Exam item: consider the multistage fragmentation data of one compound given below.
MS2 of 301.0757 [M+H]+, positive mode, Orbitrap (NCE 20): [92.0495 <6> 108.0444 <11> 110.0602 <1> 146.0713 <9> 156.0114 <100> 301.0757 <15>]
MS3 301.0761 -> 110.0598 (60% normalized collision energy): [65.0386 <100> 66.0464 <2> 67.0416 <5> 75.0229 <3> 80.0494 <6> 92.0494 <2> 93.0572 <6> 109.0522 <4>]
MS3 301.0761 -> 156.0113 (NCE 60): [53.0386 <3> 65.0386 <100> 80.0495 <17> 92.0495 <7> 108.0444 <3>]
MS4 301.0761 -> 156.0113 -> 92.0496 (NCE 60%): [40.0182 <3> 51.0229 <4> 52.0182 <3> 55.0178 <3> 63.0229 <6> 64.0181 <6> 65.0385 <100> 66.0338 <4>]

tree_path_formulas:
C14H13N4O2S+ -(C8H7N3)-> C6H6NO2S+ -(O2S)-> C6H6N+
Which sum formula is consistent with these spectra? C14H12N4O2S
Inferred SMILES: Nc1ccc(S(=O)(=O)Nc2cnc3ccccc3n2)cc1
Substance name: sulfaquinoxaline
